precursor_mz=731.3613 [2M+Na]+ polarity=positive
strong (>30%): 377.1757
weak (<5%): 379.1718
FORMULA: C20H23FN4O
RDBE: 11
INSTRUMENT: Bruker timsTOF Pro 2
COLLISION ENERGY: 20 eV
CCS: 281.8
